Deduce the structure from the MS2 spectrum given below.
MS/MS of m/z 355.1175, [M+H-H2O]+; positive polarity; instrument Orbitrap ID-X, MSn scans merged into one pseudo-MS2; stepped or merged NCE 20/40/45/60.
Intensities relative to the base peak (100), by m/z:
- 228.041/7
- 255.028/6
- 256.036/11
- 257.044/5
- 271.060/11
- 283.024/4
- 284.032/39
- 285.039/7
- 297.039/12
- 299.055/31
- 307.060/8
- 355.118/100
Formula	C20H20O7
Class	Flavonoids
Smiles	COc1cc(OC)c2c(=O)cc(-c3cc(OC)c(OC)c(OC)c3)oc2c1
Name	5,7,3',4',5'-Pentamethoxyflavone
